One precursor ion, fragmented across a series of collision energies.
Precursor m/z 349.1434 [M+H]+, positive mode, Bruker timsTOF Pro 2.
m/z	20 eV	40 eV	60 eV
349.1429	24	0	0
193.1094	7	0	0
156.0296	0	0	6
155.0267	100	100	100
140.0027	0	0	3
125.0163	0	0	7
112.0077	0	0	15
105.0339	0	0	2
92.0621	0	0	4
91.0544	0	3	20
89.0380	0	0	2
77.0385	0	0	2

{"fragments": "155.0267 C8H8ClO+; 112.0077 C6H5Cl+; 91.0544 C7H7+", "formula": "C17H21ClN4O2", "smiles": "c1cc(OC)nc(N2CCN(Cc3ccc(OC)cc3Cl)CC2)n1"}
